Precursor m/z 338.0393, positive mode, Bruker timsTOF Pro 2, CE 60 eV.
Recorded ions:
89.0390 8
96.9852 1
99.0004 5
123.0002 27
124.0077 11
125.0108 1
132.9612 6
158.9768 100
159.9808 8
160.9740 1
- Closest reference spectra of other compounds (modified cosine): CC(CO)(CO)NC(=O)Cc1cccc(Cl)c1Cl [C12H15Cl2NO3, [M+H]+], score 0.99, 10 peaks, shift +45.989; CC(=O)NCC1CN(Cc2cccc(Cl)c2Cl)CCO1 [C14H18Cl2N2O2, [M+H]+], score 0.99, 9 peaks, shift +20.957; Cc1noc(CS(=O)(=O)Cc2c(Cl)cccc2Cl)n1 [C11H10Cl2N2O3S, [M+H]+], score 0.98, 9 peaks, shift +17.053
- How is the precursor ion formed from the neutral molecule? [M+H]+
- Elemental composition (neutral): C13H17Cl2NO3S
- Formula, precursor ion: C13H18Cl2NO3S+
- Which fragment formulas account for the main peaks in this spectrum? 158.9768 C7H5Cl2+, 123.0002 C7H4Cl+, 89.0390 C7H5+
- Anyone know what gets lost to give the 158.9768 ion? C6H13NO3S
- Unsaturation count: 5
- Report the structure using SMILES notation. CCN(Cc1ccc(Cl)c(Cl)c1)C(=O)CCS(C)(=O)=O
